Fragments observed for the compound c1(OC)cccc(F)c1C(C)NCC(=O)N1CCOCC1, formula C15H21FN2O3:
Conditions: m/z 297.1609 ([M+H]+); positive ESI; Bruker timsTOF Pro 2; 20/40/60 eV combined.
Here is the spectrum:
strong (>30%): 153.072 [C9H10FO+]
medium (5-30%): 145.098 [C6H13N2O2+] 138.048 [C8H7FO+] 103.055 [C8H7+] 77.039
weak (<5%): 123.061 [C8H8F+] 109.045 [C7H6F+] 88.076 [C4H10NO+]
Collision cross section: 170.2
